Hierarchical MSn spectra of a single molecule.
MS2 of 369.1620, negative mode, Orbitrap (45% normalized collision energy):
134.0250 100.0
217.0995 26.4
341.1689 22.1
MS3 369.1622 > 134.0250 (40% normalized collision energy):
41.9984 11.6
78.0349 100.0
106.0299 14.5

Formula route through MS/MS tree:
C21H22FN2O3- -(C14H18FNO)-> C7H4NO2-
Q: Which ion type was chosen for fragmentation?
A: [M-H]-
Q: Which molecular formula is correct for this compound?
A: C21H23FN2O3
Q: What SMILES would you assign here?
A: N(C(=O)C1CCN(C(C)c2ccccc2F)CC1)c1ccc2c(c1)OCO2
